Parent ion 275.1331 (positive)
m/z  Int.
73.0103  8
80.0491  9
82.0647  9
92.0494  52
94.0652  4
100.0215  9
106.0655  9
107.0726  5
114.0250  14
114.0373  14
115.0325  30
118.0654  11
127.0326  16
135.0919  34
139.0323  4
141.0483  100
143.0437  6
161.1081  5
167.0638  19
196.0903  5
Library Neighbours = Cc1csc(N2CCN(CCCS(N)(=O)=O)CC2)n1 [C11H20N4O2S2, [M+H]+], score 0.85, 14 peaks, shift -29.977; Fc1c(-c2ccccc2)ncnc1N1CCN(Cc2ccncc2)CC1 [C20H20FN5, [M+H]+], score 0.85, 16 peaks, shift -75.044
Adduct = [M+H]+
Formula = C14H18N4S
Fragments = 167.0638 C8H11N2S+; 141.0483 C6H9N2S+; 135.0919 C8H11N2+; 127.0326 C5H7N2S+; 118.0654 C8H8N+; 115.0325 C4H7N2S+; 114.0250 C4H6N2S+; 92.0494 C6H6N+
Name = 1-(4-methyl-1,3-thiazol-2-yl)-4-[(pyridin-2-yl)methyl]piperazine
Smiles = Cc1csc(N2CCN(Cc3ccccn3)CC2)n1
Instrument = Bruker timsTOF Pro 2
Collision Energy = 40 eV
Ccs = 165.5
